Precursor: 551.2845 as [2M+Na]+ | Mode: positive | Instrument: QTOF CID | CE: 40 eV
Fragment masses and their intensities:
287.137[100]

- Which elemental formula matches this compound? C14H20N2O3
- Can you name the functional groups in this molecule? amide; methoxy; pyridine
- Give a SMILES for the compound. C1CCC(C(=O)Nc2ccc(OC)nc2C)C(C)O1
